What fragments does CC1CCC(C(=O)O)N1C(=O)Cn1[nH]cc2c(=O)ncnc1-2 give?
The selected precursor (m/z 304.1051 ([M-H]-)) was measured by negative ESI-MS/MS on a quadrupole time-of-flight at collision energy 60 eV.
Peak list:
65.998, 4 | 92.001, 15 | 104.025, 8 | 119.012, 36 | 120.020, 39 | 121.004, 10 | 128.071, 7 | 131.012, 5 | 135.031, 9 | 146.022, 5 | 147.031, 100 | 174.018, 16
CCS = 166.2
